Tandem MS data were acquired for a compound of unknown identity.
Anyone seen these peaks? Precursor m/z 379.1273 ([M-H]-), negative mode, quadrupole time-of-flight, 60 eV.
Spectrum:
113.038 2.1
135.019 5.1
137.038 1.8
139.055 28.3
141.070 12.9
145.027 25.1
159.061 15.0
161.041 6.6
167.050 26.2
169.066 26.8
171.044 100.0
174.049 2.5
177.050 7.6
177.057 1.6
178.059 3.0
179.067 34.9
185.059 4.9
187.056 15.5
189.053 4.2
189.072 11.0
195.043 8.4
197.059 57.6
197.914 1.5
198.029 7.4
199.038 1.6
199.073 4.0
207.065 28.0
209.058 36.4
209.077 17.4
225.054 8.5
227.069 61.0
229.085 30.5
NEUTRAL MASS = 380.1348
PRECURSOR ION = C19H18F3N2O3-
FRAGMENTS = 227.069 C12H10F3O-; 209.058 C12H8F3-; 197.059 C11H8F3-; 179.067 C11H9F2-; 171.044 C9H6F3-
FORMULA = C19H19F3N2O3
RDBE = 10
GROUPS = amide; methoxy; benzene ring; pyridine; trifluoromethyl
SMILES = COc1ccc(NC(=O)C2(c3cccc(C(F)(F)F)c3)CCOCC2)cn1
